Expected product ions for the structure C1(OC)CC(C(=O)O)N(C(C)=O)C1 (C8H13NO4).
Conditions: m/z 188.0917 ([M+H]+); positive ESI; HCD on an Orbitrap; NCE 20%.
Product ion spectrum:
68.050,"9" C4H6N+;
100.076,"100" C5H10NO+;
105.034,"6";
114.055,"3" C5H8NO2+;
142.087,"39" C7H12NO2+;
146.082,"65" C6H12NO3+;
188.093,"4" C8H14NO4+
